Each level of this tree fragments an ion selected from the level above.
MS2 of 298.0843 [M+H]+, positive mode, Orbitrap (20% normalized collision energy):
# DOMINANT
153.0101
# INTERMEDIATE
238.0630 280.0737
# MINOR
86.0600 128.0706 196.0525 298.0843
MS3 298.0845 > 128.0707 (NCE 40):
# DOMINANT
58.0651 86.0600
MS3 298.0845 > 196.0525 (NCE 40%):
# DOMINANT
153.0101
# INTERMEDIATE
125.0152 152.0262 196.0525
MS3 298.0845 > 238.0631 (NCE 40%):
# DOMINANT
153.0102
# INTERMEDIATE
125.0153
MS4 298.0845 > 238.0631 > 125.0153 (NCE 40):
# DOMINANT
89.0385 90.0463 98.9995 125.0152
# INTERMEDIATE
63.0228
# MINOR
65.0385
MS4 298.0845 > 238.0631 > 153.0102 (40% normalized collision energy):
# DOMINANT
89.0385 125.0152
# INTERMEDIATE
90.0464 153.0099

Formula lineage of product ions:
C14H17ClNO4+ -(C8H7ClO2)-> C6H10NO2+
C14H17ClNO4+ -(C4H6O3)-> C10H11ClNO+
C14H17ClNO4+ -(C2H4O2)-> C12H13ClNO2+ -(C5H7NO2)-> C7H6Cl+
C14H17ClNO4+ -(C2H4O2)-> C12H13ClNO2+ -(C4H7NO)-> C8H6ClO+
1. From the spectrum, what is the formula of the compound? C14H16ClNO4
2. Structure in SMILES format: Cc1cccc(C(=O)N2CCOCC2CC(=O)O)c1Cl
